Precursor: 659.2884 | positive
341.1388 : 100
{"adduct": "[2M+Na]+", "formula": "C16H19FN4O2", "fragments": "341.1388 C16H19FN4NaO2+", "instrument": "Bruker timsTOF Pro 2", "collision_energy": "40 eV", "ccs": "255.0"}
